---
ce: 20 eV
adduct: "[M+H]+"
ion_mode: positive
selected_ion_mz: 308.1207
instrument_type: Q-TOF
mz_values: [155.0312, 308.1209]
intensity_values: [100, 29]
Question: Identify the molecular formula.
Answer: C15H15F2N3O2
Question: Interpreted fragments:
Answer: 155.0312 C8H5F2O+
Question: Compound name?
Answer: 5-[1-(2,4-difluoro-5-methylbenzoyl)pyrrolidin-3-yl]-3-methyl-1,2,4-oxadiazole
Question: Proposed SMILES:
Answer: Cc1noc(C2CCN(C(=O)c3cc(C)c(F)cc3F)C2)n1
